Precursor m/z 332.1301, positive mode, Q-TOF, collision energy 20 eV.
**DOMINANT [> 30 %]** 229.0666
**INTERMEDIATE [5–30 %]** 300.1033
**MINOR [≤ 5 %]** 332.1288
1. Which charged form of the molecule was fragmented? [M+H]+
2. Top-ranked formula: C18H18FNO4
3. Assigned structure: COC(=O)CCNC(=O)c1ccc(-c2ccc(OC)cc2)cc1F
